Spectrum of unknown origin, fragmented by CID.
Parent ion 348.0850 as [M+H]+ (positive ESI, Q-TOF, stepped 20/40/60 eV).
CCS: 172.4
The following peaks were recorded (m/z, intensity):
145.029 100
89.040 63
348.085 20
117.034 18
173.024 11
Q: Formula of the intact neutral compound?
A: C18H12F3NO3
Q: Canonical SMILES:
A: O=C(c1cc2ccccc2c(=O)o1)N(CC(F)F)c1ccc(F)cc1
Q: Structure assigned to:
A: N-(2,2-difluoroethyl)-N-(4-fluorophenyl)-1-oxo-1H-isochromene-3-carboxamide
